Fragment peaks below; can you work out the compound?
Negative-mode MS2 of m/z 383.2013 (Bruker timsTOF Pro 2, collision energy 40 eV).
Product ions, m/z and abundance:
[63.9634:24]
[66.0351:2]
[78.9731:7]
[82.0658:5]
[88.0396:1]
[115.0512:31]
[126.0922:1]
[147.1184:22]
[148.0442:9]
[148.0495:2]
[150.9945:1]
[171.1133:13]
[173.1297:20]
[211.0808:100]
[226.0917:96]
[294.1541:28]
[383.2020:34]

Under [M-H]-, neutral M equals 383.2013 + 1.0073 = 384.2086 Da.
63 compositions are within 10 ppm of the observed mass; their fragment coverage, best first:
C19H32N2O4S +0.8 ppm, 100%
C12H29FN8O3S +4.8 ppm, 100%
C13H33N6O3PS +3.5 ppm, 99%
Tie-break: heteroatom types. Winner C19H32N2O4S (+0.8 ppm, RDBE 5); runner-up C12H29FN8O3S needs more element kinds.
Major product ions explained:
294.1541 C16H24NO2S-, loss of C3H7NO2
226.0917 C11H16NO2S-, loss of C8H15NO2
211.0808 C11H15O2S-, loss of C8H16N2O2
173.1297 C8H17N2O2-, loss of C11H14O2S
147.1184 C11H15-, loss of C8H16N2O4S
115.0512 C4H7N2O2-, loss of C15H24O2S
63.9634 O2S-, loss of C19H31N2O2
Bond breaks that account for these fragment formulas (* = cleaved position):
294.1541 *C(CC(C)C)NS(=O)(=O)c1c(C)c(C)c(C)c(C)c1C
226.0917 *NS(=O)(=O)c1c(C)c(C)c(C)c(C)c1C
211.0808 *S(=O)(=O)c1c(C)c(C)c(C)c(C)c1C
173.1297 *NC(CC(C)C)C(=O)NCCO
So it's Cc1c(C)c(C)c(S(=O)(=O)NC(CC(C)C)C(=O)NCCO)c(C)c1C, which fits C19H32N2O4S.
